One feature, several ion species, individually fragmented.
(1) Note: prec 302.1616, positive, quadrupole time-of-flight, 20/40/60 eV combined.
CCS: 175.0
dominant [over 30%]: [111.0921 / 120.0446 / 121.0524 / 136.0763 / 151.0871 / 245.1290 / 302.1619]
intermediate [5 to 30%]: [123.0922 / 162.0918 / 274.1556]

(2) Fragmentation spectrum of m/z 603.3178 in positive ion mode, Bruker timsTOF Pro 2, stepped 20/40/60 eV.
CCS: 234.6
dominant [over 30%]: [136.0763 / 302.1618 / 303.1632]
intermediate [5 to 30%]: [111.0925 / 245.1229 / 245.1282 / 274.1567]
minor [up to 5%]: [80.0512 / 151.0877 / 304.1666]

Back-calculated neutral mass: 301.1543 from 302.1616 as [M+H]+; 301.1553 from 603.3178 as [2M+H]+.
{"formula": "C15H19N5O2", "fragments": "from the [2M+H]+ precursor, 302.1618 C15H20N5O2+; 136.0763 C8H10NO+; 80.0512 C5H6N+", "smiles": "COc1ccccc1N1CCC(n2cc(CCN)nn2)C1=O", "name": "3-[4-(2-aminoethyl)-1H-1,2,3-triazol-1-yl]-1-(2-methoxyphenyl)pyrrolidin-2-one"}
